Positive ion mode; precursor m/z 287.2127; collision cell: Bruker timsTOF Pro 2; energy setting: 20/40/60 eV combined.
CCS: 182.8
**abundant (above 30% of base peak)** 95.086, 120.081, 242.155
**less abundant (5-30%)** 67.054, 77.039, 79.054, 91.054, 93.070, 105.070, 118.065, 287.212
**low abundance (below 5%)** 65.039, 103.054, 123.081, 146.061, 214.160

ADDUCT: [M+H]+
NEUTRAL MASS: 286.2045
PRECURSOR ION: C18H27N2O+
FRAGMENTS: 242.155 C16H20NO+, 120.081 C8H10N+, 118.065 C8H8N+, 95.086 C7H11+, 93.070 C7H9+, 91.054 C7H7+, 77.039 C6H5+, 67.054 C5H7+
NEUTRAL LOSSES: C2H7N (dimethylamine or ethylamine) to 242.155
DIAGNOSTIC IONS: 91.054 = benzyl/tropylium, 77.039 = phenyl
FORMULA: C18H26N2O
RDBE: 7
GROUPS: amide, tertiary amine, benzene ring
SMILES: CN(C)Cc1ccc(CNC(=O)C2CCC3CC3C2)cc1
